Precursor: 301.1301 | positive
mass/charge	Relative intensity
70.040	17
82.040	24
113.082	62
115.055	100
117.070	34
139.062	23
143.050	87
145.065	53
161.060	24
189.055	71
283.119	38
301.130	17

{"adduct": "[M+H]+", "formula": "C15H16N4O3", "fragments": "189.055 C11H9O3+; 143.050 C10H7O+; 115.055 C9H7+", "smiles": "CN(Cc1nnc[nH]1)C(=O)C1(C)Cc2ccccc2C(=O)O1", "name": "N,3-dimethyl-1-oxo-N-[(4H-1,2,4-triazol-3-yl)methyl]-3,4-dihydro-1H-2-benzopyran-3-carboxamide", "instrument": "Bruker timsTOF Pro 2", "collision_energy": "20/40/60 eV combined", "ccs": "166.0"}
